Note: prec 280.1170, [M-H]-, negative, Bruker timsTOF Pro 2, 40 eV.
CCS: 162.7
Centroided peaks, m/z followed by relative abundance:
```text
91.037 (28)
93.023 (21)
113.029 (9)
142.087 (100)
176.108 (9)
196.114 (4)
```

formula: C12H18F3NO3
precursor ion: C12H17F3NO3-
groups: carboxylic acid, amide, piperidine, trifluoromethyl
smiles: CC(CC(=O)N1CCCCC1CC(=O)O)C(F)(F)F
